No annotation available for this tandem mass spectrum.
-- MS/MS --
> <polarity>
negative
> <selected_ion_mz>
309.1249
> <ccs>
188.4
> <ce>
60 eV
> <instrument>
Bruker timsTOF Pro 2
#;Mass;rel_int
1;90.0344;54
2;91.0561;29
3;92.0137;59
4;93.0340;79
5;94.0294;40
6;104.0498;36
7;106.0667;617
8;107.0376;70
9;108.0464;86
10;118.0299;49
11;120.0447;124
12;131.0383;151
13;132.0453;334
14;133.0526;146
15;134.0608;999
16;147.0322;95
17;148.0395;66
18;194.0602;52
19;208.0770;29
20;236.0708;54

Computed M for [M-H]-: 309.1249 + 1.0073 = 310.1322
Mass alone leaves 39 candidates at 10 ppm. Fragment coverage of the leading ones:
C18H18N2O3 +1.4 ppm, 100%
C12H19N6O2P +4.7 ppm, 100%
C11H15FN8O2 +6.4 ppm, 100%
Fragment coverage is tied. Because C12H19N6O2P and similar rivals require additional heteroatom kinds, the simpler C18H18N2O3 is chosen (+1.4 ppm; RDBE 11).
Formulas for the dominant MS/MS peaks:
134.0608 C8H8NO-, loss of C10H9NO2
133.0526 C8H7NO-, loss of C10H10NO2
132.0453 C8H6NO-, loss of C10H11NO2
131.0383 C8H5NO-, loss of C10H12NO2
106.0667 C7H8N-, loss of C11H9NO3
Likely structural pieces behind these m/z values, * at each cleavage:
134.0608 *c1cc(C2CC2)[nH]c(=O)c1
133.0526 *c1cc(C2CC2)[nH]c(=O)c1
132.0453 *c1cc(C2CC2)[nH]c(=O)c1
In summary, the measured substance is O=C(Nc1ccc2c(c1)CCCO2)c1cc(C2CC2)[nH]c(=O)c1, of composition C18H18N2O3.
